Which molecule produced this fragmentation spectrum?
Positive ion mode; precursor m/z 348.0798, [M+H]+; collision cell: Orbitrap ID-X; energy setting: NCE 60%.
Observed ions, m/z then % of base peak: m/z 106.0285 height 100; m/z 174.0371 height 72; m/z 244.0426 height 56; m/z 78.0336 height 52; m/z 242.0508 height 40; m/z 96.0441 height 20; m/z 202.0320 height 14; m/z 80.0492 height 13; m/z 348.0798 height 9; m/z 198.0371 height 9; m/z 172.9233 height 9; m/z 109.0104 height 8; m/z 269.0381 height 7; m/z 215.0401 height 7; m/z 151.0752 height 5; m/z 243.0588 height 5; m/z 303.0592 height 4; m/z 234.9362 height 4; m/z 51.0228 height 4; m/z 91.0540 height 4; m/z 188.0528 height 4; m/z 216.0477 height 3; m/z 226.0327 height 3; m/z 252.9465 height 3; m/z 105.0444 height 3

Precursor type [M+H]+; M(neutral) = 348.0798 - 1.0073 = 347.0725 Da.
Accurate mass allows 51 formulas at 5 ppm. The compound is C19H13N3O2S (-0.9 ppm, 15 rings plus double bonds).
Key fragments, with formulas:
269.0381 C14H9N2O2S+, loss of C5H5N
243.0588 C13H11N2OS+, loss of C6H3NO
242.0508 C13H10N2OS+, loss of C6H4NO
226.0327 C13H8NOS+, loss of C6H6N2O
198.0371 C12H8NS+, loss of C7H6N2O2
106.0285 C6H4NO+, loss of C13H10N2OS
80.0492 C5H6N+, loss of C14H8N2O2S
78.0336 C5H4N+, loss of C14H10N2O2S
Annotated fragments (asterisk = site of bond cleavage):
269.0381 *C(=O)Nc1ccc(-c2nc3ccccc3s2)c(O)c1
243.0588 *Nc1ccc(-c2nc3ccccc3s2)c(O)c1
242.0508 *Nc1ccc(-c2nc3ccccc3s2)c(O)c1
226.0327 *c1ccc(-c2nc3ccccc3s2)c(O)c1
Conclusion: N-[4-(1,3-benzothiazol-2-yl)-3-hydroxyphenyl]nicotinamide, C19H13N3O2S, O=C(Nc1ccc(-c2nc3ccccc3s2)c(O)c1)c1cccnc1.
